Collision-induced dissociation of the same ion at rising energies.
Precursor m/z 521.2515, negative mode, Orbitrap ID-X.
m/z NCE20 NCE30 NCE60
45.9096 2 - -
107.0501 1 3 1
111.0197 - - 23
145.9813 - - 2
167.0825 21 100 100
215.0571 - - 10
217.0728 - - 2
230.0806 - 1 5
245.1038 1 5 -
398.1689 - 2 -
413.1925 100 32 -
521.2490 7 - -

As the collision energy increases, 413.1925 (C20H25N6O4-) gives way to 167.0825 (C8H11N2O2-) as the dominant ion.
Q: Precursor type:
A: [M-H]-
Q: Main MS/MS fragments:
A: 413.1925 C20H25N6O4-; 167.0825 C8H11N2O2-
Q: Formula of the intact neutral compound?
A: C27H34N6O5
Q: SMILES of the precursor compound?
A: COc1cc2nc(N3CCN(C(=O)OCc4ccccc4)C(C(=O)NC(C)(C)C)C3)nc(N)c2cc1OC
